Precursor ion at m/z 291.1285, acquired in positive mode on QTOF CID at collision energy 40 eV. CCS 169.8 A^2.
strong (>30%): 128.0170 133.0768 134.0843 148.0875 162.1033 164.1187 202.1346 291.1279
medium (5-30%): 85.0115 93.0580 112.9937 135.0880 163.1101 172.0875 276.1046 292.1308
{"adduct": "[M+H]+", "formula": "C14H18N4OS", "smiles": "C1CC1c1nc(C)cc(N(C)Cc2cc(OC)ns2)n1"}
